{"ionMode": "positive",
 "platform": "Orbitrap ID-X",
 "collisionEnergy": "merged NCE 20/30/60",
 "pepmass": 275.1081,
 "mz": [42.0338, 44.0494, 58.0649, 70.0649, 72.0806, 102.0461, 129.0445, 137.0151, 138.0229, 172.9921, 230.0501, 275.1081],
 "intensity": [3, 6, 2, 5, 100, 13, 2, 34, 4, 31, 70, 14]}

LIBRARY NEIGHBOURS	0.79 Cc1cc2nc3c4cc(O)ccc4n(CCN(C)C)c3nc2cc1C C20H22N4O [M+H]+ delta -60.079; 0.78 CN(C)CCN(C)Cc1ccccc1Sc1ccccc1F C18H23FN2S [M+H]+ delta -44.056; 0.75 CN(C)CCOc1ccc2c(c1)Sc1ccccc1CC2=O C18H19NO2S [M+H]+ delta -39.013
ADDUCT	[M+H]+
NEUTRAL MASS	274.1004
FORMULA	C13H20Cl2N2
SMILES	CN(C)CCN(C)CCc1ccc(Cl)c(Cl)c1
